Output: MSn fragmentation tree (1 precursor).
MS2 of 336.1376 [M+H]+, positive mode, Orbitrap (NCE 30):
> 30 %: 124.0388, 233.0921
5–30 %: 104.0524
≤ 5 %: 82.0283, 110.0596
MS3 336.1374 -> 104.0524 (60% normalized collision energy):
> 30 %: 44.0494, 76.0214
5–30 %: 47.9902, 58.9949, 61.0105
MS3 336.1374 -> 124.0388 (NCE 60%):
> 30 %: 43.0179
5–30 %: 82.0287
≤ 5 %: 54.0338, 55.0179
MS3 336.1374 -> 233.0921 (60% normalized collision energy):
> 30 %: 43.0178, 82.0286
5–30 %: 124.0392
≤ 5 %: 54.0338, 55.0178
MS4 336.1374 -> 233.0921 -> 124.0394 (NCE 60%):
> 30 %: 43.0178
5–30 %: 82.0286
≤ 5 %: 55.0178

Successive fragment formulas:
C16H22N3O3S+ -(C12H12N2O3)-> C4H10NS+
C16H22N3O3S+ -(C10H16N2OS)-> C6H6NO2+
C16H22N3O3S+ -(C4H9NS)-> C12H13N2O3+ -(C6H7NO)-> C6H6NO2+
Elemental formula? C16H21N3O3S
Assigned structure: Cc1noc(C)c1C(=O)NCC(c1ccoc1)N1CCSCC1
